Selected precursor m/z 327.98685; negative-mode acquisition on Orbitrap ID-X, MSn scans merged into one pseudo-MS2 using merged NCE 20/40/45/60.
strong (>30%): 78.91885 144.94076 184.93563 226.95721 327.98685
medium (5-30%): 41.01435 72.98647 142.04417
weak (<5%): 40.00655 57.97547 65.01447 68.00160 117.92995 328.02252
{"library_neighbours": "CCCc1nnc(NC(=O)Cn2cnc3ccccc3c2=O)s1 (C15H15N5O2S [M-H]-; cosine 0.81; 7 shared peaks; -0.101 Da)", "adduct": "[M-H]-", "formula": "C10H12BrN5OS", "precursor_ion": "C10H11BrN5OS-", "fragments": "184.93563 C5H2BrN2O-, 144.94076 C3H2BrN2-, 142.04417 C5H8N3S-, 78.91885 Br-", "diagnostic_ions": "78.91885 = bromide", "smiles": "CC(C)c1nnc(NC(=O)Cn2cc(Br)cn2)s1"}
